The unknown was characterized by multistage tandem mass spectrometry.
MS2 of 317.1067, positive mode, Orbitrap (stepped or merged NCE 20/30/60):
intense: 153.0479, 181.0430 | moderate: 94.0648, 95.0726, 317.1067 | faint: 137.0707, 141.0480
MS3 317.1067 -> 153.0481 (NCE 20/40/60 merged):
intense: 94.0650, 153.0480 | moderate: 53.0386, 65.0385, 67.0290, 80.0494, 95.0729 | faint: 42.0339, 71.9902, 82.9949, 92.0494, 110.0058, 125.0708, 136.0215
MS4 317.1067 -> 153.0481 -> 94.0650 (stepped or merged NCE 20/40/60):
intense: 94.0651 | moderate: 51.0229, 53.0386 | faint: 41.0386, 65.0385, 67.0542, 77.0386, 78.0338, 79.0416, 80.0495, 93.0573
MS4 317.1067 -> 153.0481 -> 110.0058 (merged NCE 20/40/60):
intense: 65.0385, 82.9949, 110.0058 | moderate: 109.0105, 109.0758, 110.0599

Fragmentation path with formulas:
C15H17N4O2S+ -(C8H8N2O2)-> C7H9N2S+ -(CHNS)-> C6H8N+
C15H17N4O2S+ -(C8H8N2O2)-> C7H9N2S+ -(C2H5N)-> C5H4NS+
Which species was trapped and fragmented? [M+H]+. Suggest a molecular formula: C15H16N4O2S. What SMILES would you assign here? Cc1cc(C)nc(SCC(=O)NN=Cc2cccc(O)c2)n1.
